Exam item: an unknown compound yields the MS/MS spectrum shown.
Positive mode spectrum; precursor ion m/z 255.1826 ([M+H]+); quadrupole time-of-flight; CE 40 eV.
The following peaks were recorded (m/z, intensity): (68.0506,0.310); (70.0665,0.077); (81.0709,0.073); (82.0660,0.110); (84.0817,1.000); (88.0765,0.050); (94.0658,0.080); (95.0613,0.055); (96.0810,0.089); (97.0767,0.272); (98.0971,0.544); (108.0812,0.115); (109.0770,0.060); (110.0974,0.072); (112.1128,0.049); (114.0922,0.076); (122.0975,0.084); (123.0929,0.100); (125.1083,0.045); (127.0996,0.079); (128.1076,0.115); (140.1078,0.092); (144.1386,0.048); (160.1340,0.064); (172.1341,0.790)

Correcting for [M+H]+, the parent compound comes out at 255.1826 - 1.0073 = 254.1753 Da.
Only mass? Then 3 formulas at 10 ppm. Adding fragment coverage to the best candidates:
C9H23FN4O3 -0.4 ppm, 4%
C12H22N4O2 +4.1 ppm, 100%
C7H23ClN8 +7.5 ppm, 1%
The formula C12H22N4O2 best accounts for the observed fragments, at +4.1 ppm and RDBE 4.
Product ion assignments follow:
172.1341 C9H18NO2+, loss of C3H5N3
140.1078 C8H14NO+, loss of C4H9N3O
128.1076 C7H14NO+, loss of C5H9N3O
108.0812 C7H10N+, loss of C5H13N3O2
98.0971 C6H12N+, loss of C6H11N3O2
96.0810 C6H10N+, loss of C6H13N3O2
84.0817 C5H10N+, loss of C7H13N3O2
82.0660 C5H8N+, loss of C7H15N3O2
68.0506 C4H6N+, loss of C8H17N3O2
Which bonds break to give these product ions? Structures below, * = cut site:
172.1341 *CN1CC(COC)OC(C)(C)C1
140.1078 *CC1CN(C*)CC(C)(C)O1
Matched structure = 6-(methoxymethyl)-2,2-dimethyl-4-[(1-methyl-1H-1,2,3-triazol-4-yl)methyl]morpholine, C12H22N4O2, COCC1CN(Cc2cn(C)nn2)CC(C)(C)O1
